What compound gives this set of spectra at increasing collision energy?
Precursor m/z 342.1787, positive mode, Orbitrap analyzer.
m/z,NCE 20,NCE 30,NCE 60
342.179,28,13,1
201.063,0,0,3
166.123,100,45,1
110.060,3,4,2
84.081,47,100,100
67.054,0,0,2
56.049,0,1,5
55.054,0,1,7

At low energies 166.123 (C10H16NO+) dominates the spectrum; 84.081 (C5H10N+) does so at high energies.
Note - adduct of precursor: [M+H]+
Give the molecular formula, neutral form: C17H22F3N3O
Structural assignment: CN(c1ncccc1C(F)(F)F)C1CCCN(C(=O)CC2CC2)C1
